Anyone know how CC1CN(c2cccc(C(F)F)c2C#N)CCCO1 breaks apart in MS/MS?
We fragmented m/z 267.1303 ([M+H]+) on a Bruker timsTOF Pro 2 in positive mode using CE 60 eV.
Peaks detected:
MZ & Abundance & annotation \\
107.030 & 100 &  \\
134.041 & 53 &  \\
114.036 & 52 &  \\
115.055 & 50 &  \\
173.052 & 49 &  \\
141.048 & 44 &  \\
130.066 & 44 &  \\
168.069 & 42 &  \\
142.060 & 33 &  \\
169.076 & 28 & C11H9N2+ \\
132.025 & 26 &  \\
143.064 & 22 &  \\
121.033 & 22 & C7H4FN+ \\
162.072 & 21 &  \\
116.050 & 20 &  \\
133.032 & 19 & C8H4FN+ \\
167.057 & 18 &  \\
159.036 & 16 &  \\
140.050 & 15 &  \\
CCS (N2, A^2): 156.6
